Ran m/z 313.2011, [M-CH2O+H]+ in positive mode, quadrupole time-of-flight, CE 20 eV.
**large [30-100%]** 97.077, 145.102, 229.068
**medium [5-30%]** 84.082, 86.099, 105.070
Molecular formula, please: C19H26N4O2. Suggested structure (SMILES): COCCn1cc(CNC(=O)NC2c3cc(C)ccc3CC2C)cn1.
